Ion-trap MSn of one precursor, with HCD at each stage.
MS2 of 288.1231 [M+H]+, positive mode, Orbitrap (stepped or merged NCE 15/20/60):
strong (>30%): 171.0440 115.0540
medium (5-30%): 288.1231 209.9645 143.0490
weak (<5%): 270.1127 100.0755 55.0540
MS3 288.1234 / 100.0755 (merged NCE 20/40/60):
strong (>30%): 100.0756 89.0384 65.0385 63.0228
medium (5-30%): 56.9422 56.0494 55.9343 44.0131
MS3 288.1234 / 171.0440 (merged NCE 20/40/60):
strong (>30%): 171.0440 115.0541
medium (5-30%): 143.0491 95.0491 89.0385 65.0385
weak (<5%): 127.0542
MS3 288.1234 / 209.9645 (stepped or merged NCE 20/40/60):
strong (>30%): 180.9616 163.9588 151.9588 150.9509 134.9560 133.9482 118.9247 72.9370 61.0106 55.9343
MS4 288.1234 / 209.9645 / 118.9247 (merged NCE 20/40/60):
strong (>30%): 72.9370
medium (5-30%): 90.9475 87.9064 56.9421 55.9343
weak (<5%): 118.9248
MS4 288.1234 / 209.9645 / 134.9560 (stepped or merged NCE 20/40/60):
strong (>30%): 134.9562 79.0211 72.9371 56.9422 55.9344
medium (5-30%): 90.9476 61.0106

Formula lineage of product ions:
C16H18NO4+, minus C11H8O3 gives C5H10NO+
C16H18NO4+, minus C5H11NO2 gives C11H7O2+
Proposed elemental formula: C16H17NO4. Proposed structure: O=C(O)CCCCNC(=O)c1occc1-c1ccccc1.
